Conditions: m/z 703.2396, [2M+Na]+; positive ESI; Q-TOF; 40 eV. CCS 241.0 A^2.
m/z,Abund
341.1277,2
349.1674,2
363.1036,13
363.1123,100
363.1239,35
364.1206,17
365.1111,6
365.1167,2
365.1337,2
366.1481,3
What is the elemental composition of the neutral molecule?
C16H21FN2O3S
